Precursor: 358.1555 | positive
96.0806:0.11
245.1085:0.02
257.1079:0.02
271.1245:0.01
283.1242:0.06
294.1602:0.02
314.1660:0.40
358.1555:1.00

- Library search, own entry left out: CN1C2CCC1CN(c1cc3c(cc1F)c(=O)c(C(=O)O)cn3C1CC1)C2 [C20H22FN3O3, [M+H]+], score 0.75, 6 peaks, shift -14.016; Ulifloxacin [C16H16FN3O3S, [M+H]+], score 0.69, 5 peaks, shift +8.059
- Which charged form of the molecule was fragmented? [M+H]+
- From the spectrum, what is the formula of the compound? C19H20FN3O3
- What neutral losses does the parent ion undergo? CO2 (carbon dioxide) to 314.1660
- Record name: Danofloxacin
- Molecular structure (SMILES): CN1CC2CC1CN2c1cc2c(cc1F)c(=O)c(C(=O)O)cn2C1CC1
- Instrument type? Orbitrap ID-X
- CE: NCE 20%
